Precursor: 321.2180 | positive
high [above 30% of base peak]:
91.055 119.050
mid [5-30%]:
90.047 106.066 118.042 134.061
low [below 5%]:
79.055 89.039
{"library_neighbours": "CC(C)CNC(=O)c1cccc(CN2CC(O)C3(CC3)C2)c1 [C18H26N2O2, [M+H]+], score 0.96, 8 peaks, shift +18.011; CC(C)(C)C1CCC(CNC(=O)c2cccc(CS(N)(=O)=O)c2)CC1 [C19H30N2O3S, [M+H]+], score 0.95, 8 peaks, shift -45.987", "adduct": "[M+H]+", "formula": "C18H28N2O3", "fragments": "134.061 C8H8NO+, 119.050 C8H7O+, 118.042 C8H6O+, 91.055 C7H7+, 90.047 C7H6+", "diagnostic_ions": "91.055 = benzyl/tropylium", "name": "3-{[(2S,4S)-2-(hydroxymethyl)-4-methoxypyrrolidin-1-yl]methyl}-N-(2-methylpropyl)benzamide", "smiles": "COC1CC(CO)N(Cc2cccc(C(=O)NCC(C)C)c2)C1", "instrument": "Bruker timsTOF Pro 2", "collision_energy": "60 eV", "ccs": "182.2"}
